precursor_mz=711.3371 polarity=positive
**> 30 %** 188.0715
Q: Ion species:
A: [2M+H]+
Q: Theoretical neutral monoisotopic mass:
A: 355.1644
Q: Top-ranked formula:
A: C18H21N5O3
Q: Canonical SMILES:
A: c1cc2c(cc1C(=O)N1CCCCC1c1nc(=O)[nH][nH]1)CCC(=O)N2C
Q: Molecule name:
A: 1-methyl-6-[2-(5-oxo-2,5-dihydro-1H-1,2,4-triazol-3-yl)piperidine-1-carbonyl]-1,2,3,4-tetrahydroquinolin-2-one
Q: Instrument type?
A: Bruker timsTOF Pro 2
Q: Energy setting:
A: 60 eV
Q: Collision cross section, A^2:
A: 267.6
